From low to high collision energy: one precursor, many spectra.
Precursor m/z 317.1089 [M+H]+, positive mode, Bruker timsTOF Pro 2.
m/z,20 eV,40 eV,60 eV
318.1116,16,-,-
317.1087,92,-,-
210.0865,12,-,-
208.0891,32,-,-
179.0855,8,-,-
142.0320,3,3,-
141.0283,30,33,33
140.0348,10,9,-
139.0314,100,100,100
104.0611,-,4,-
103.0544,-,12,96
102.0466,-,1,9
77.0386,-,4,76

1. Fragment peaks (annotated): 208.0891 C12H15ClN+; 139.0314 C8H8Cl+; 103.0544 C8H7+; 77.0386 C6H5+
2. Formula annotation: C14H21ClN2O2S
3. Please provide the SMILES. CCNS(=O)(=O)C1CCN(Cc2ccc(C)c(Cl)c2)C1
